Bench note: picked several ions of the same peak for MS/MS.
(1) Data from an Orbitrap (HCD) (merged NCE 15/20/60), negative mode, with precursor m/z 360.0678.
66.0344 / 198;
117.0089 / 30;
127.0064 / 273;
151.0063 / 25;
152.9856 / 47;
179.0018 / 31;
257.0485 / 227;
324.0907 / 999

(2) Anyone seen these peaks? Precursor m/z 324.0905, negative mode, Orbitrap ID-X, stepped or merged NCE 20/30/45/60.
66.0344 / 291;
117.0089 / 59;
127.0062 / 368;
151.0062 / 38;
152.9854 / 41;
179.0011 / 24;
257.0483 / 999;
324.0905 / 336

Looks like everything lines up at 325.0984 from 360.0678 as [M+Cl]-; 325.0978 from 324.0905 as [M-H]- neutral.
Formula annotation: C18H16ClN3O. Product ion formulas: from the [M+Cl]- precursor, 324.0907 C18H15ClN3O-; 257.0485 C14H10ClN2O-; 152.9856 C6H2ClN2O-; 127.0064 C5H4ClN2-; 66.0344 C4H4N-. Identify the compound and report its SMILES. O=C(Nc1ccc(Cl)nc1)C(Cc1ccccc1)n1cccc1.
